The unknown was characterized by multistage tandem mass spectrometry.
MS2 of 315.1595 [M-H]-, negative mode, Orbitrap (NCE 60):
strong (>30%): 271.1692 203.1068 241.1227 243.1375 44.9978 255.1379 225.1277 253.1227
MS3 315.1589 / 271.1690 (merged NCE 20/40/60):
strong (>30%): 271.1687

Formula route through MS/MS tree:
C19H23O4-, minus CO2 gives C18H23O2-
{"formula": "C19H24O4", "smiles": "C=CC1(C)C=C2C(=O)OC(=O)C3=C(CCCC3(C)C)C2(O)CC1"}
